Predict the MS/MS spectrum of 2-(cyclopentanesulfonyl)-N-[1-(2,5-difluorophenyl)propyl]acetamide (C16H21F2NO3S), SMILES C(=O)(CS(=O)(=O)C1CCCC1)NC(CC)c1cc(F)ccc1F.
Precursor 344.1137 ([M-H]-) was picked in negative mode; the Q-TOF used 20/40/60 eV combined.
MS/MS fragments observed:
ions = {63.9630: (21, "O2S-"), 78.9866: (90, "CH3O2S-"), 147.0488: (100, "C6H11O2S-"), 172.0452: 4, 344.1139: (36, "C16H20F2NO3S-")}
